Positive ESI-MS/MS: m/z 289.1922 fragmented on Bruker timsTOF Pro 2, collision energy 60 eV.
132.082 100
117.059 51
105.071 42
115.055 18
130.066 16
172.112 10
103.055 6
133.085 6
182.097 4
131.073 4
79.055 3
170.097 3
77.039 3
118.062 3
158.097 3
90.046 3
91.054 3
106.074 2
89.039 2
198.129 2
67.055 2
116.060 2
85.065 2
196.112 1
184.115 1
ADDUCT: [M+H]+
FORMULA: C17H24N2O2
FRAGMENTS: 182.097 C13H12N+, 172.112 C12H14N+, 132.082 C9H10N+, 130.066 C9H8N+, 117.059 C8H7N+, 115.055 C9H7+, 105.071 C8H9+, 103.055 C8H7+
DIAGNOSTIC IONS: 77.039 = phenyl
GROUPS: amide, tertiary amine, benzene ring
SMILES: CCOC1CC(CN2CCc3ccccc3C2C(N)=O)C1
